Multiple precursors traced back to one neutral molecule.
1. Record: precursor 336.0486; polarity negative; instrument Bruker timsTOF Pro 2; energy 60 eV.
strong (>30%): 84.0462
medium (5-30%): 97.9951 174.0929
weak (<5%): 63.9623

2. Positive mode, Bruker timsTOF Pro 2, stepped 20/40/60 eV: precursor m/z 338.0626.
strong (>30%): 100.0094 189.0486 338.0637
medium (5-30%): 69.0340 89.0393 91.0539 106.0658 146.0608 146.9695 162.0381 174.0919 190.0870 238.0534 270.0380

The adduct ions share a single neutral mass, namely 337.0559 from 336.0486 as [M-H]-, 337.0553 from 338.0626 as [M+H]+.
1. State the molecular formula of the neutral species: C14H15N3O3S2
2. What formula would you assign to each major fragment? from the [M-H]- precursor, 174.0929 C11H12NO-, 97.9951 C3H2N2S-, 84.0462 C4H6NO-
3. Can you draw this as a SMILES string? O=C(NCc1ccc(S(=O)(=O)Nc2nccs2)cc1)C1CC1
